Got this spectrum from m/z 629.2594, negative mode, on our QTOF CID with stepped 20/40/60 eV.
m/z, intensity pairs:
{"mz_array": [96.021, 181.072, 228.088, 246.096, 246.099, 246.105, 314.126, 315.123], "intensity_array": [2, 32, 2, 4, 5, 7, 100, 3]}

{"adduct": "[2M-H]-", "formula": "C15H17N5O3", "fragments": "314.126 C15H16N5O3-", "smiles": "CN(C(=O)C1CC1)c1ccccc1C(=O)NCc1n[nH]c(=O)[nH]1"}
